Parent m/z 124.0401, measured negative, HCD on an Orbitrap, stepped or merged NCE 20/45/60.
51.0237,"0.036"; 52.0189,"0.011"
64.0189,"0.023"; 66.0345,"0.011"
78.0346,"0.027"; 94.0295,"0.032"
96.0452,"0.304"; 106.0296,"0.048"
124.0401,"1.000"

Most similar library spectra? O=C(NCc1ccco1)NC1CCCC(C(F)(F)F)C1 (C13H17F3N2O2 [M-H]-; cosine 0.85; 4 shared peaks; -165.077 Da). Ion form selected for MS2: [M-H]-. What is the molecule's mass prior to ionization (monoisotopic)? 125.0477. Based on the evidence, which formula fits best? C6H7NO2. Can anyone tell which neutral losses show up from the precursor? H2O (water) to 106.0296; CO (carbon monoxide) to 96.0452; CH2O (formaldehyde) to 94.0295. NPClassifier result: Alkaloids; Nicotinic acid alkaloids; Pyridine alkaloids. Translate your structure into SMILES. n1cc(O)ccc1CO. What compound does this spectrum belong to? 6-(hydroxymethyl)pyridin-3-ol. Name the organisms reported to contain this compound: Codonopsis pilosula.
